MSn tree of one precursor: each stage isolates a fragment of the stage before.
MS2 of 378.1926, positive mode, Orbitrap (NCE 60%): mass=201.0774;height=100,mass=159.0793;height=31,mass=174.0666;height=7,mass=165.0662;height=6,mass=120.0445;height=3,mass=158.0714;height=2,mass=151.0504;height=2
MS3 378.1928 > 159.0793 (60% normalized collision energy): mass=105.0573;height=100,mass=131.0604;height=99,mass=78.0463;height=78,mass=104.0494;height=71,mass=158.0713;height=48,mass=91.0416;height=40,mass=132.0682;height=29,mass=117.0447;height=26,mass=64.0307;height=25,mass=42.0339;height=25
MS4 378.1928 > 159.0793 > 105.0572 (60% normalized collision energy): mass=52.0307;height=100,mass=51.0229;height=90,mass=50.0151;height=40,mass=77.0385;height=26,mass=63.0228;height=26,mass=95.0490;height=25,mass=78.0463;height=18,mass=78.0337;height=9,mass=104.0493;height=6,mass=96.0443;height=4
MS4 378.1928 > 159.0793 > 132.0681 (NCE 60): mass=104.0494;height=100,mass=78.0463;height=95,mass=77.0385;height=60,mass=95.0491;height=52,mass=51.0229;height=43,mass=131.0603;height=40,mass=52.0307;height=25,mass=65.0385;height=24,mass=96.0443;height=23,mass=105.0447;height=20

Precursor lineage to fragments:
C21H24N5O2+ -(C12H15N2O2)-> C9H9N3+ -(C2H2N2)-> C7H7N+
C21H24N5O2+ -(C12H15N2O2)-> C9H9N3+ -(CHN)-> C8H8N2+
adduct	[M+H]+
formula	C21H23N5O2
smiles	c1cc(CNC(=O)N2CC(C)OC(c3ccccc3)C2)cnc1-n1ccnc1
